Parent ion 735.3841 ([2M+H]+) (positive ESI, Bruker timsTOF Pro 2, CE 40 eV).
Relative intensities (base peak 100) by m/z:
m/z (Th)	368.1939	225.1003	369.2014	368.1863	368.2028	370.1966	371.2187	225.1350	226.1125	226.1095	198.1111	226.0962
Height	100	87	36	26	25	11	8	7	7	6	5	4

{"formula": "C21H25N3O3", "precursor_ion": "C42H51N6O6+", "fragments": "226.0962 C13H12N3O+; 225.1003 C14H13N2O+", "smiles": "Cc1ccccc1-n1ncc(C(=O)OCC(=O)N2CCCCC2)c1C1CC1"}
